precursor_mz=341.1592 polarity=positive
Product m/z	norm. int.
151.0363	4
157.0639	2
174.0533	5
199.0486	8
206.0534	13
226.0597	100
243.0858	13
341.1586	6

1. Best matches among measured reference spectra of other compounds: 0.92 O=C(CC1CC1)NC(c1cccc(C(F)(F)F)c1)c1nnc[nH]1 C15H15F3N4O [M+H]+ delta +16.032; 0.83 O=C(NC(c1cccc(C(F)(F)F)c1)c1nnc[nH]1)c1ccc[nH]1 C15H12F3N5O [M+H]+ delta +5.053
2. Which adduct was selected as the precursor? [M+H]+
3. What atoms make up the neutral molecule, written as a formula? C16H19F3N4O
4. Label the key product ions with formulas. 243.0858 C10H10F3N4+; 226.0597 C10H7F3N3+; 174.0533 C8H7F3N+
5. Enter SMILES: CC(C)C(C)C(=O)NC(c1cccc(C(F)(F)F)c1)c1nnc[nH]1
6. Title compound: 2,3-dimethyl-N-[(4H-1,2,4-triazol-3-yl)[3-(trifluoromethyl)phenyl]methyl]butanamide
7. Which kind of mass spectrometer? Bruker timsTOF Pro 2
8. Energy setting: 20/40/60 eV combined
9. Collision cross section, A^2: 180.4
